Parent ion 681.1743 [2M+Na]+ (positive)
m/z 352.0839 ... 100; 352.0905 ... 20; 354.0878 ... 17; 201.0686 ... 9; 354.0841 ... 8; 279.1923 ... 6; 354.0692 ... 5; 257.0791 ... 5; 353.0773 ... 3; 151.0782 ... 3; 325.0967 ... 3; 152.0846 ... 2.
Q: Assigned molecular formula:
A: C14H19NO6S
Q: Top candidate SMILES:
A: COc1cc(C)c(S(=O)(=O)N2CCCC2C(=O)O)cc1OC
Q: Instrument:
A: Bruker timsTOF Pro 2
Q: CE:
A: 60 eV
Q: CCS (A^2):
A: 257.7
